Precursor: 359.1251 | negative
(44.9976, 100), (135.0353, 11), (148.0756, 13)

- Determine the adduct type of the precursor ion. [M+HCOO]-
- Which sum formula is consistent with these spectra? C17H18N2O4
- What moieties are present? amide, benzene ring
- Assigned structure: O1CCOc2ccc(-c3cc(CNC(=O)C4CCC4)no3)cc21
- Which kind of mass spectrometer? Orbitrap ID-X
- Collision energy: 60% (normalized)
